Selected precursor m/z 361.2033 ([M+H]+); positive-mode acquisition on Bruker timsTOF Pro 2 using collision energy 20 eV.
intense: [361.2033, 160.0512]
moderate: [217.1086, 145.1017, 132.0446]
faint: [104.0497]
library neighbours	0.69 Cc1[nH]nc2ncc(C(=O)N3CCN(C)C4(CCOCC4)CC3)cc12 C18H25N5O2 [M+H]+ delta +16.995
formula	C22H24N4O
smiles	Cc1ccccc1C1CC(N(C(=O)c2ccc3c(c2)nnn3C)C2CC2)C1
name	N-cyclopropyl-1-methyl-N-[3-(2-methylphenyl)cyclobutyl]-1H-1,2,3-benzotriazole-5-carboxamide
